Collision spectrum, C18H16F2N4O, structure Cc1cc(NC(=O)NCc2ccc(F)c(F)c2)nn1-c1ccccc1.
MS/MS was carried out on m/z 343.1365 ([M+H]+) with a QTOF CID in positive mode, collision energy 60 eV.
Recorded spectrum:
77.0387,10 [C6H5+] | 101.0199,12 | 104.0502,6 | 107.0293,7 [C7H4F+] | 117.0577,18 | 127.0358,100 [C7H5F2+] | 130.0658,17 | 131.0606,11 | 133.0768,7 | 142.0529,5 [C9H6N2+] | 157.0765,5 [C10H9N2+] | 200.0823,6 [C11H10N3O+]
CCS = 184.9
